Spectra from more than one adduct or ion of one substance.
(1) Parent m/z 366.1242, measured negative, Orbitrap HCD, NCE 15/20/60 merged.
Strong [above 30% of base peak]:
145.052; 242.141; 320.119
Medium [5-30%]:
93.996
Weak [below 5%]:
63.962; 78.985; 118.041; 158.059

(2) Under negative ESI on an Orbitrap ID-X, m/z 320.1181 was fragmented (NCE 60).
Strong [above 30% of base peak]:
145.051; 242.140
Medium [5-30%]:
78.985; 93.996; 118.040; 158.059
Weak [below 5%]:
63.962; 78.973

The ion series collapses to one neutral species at 321.1260 from 366.1242 as [M+HCOO]-, 321.1254 from 320.1181 as [M-H]-.
FORMULA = C14H19N5O2S
FRAGMENTS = from the [M+HCOO]- precursor, 320.119 C14H18N5O2S-, 242.141 C13H16N5-, 145.052 C7H5N4-, 93.996 CH4NO2S-, 78.985 CH3O2S-
SMILES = CS(=O)(=O)N1CCC(CNc2ncnc3cnccc23)CC1
